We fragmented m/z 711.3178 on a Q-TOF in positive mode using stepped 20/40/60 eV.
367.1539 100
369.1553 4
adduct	[2M+Na]+
formula	C18H21FN4O2
fragments	367.1539 C18H21FN4NaO2+
